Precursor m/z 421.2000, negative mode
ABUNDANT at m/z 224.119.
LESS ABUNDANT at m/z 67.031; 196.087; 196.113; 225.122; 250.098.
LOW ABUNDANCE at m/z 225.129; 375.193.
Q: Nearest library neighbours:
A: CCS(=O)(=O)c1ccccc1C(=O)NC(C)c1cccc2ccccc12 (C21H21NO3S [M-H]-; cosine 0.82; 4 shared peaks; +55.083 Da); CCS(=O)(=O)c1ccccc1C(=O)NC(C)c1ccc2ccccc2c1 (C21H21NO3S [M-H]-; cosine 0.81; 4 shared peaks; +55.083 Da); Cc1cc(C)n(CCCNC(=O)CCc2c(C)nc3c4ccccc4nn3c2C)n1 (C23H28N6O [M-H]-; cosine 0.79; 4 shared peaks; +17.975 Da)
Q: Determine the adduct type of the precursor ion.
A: [M+HCOO]-
Q: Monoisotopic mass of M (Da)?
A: 376.2012
Q: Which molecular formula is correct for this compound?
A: C21H24N6O
Q: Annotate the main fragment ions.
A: 375.193 C21H23N6O-; 250.098 C15H12N3O-; 224.119 C14H14N3-; 196.087 C12H10N3-; 67.031 C3H3N2-
Q: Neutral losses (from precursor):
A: CH2O2 (formic acid from the adduct) to 375.193
Q: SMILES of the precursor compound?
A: Cc1nc2c3ccccc3nn2c(C)c1CCC(=O)NC(C)Cn1cccn1
Q: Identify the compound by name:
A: 3-{2,4-dimethylpyrimido[1,2-b]indazol-3-yl}-N-[1-(1H-pyrazol-1-yl)propan-2-yl]propanamide
Q: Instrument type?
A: Bruker timsTOF Pro 2
Q: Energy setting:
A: 40 eV
Q: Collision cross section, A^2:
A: 204.6
